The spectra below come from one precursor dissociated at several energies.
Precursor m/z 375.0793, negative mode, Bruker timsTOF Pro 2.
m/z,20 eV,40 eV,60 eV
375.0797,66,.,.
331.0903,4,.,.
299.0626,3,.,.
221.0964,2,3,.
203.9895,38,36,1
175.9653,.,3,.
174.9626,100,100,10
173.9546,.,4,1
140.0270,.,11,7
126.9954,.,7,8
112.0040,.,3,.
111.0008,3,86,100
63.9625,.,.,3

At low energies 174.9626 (C6H4ClO2S-) dominates the spectrum; 111.0008 (C6H4Cl-) does so at high energies.
- How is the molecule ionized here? [M-H]-
- Annotate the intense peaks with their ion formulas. 203.9895 C7H7ClNO2S-; 174.9626 C6H4ClO2S-; 111.0008 C6H4Cl-
- From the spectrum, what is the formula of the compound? C15H21ClN2O5S
- Give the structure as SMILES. COC1CC(CN(C)S(=O)(=O)c2ccc(C(=O)O)cc2Cl)N(C)C1
- Name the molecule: 3-chloro-4-({[(2S,4S)-4-methoxy-1-methylpyrrolidin-2-yl]methyl}(methyl)sulfamoyl)benzoic acid
